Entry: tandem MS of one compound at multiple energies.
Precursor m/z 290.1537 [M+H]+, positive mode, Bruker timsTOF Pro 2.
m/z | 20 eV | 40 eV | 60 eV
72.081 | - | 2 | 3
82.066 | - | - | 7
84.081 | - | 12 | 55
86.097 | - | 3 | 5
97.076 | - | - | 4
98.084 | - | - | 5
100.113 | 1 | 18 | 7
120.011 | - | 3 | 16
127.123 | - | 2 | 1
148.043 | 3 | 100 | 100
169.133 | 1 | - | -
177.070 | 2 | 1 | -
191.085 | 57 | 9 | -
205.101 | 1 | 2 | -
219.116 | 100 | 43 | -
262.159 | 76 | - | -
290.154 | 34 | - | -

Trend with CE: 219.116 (C9H19N2O2S+) dominant early, 148.043 (C5H10NO2S+) dominant late.
FRAGMENTS	262.159 C11H24N3O2S+; 219.116 C9H19N2O2S+; 191.085 C7H15N2O2S+; 148.043 C5H10NO2S+; 120.011 C3H6NO2S+; 100.113 C6H14N+; 84.081 C5H10N+
FORMULA	C12H23N3O3S
SMILES	CCC1C(=O)NCCCN1CCN1CCCS1(=O)=O
NAME	2-{2-[(2S)-2-ethyl-3-oxo-1,4-diazepan-1-yl]ethyl}-1lambda6,2-thiazolidine-1,1-dione
